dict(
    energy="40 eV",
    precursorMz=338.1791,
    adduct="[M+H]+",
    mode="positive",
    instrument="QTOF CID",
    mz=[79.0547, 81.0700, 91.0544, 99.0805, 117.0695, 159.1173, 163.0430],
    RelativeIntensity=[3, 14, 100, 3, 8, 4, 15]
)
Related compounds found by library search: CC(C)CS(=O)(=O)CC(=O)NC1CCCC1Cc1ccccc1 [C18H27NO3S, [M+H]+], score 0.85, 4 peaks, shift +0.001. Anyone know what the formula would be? C18H27NO3S. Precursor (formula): C18H28NO3S+. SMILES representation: O=S(=O)(CC1CCOCC1)NC1CCCC1Cc1ccccc1.
